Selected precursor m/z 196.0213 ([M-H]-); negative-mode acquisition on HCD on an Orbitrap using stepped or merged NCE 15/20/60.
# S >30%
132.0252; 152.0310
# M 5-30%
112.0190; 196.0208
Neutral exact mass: 197.0288. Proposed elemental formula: C9H5F2NO2. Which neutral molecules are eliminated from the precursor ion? CO2 (carbon dioxide) to 152.0310. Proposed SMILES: O=C(O)c1cc2c(F)ccc(F)c2[nH]1. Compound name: 4,7-difluoro-1H-indole-2-carboxylic acid.
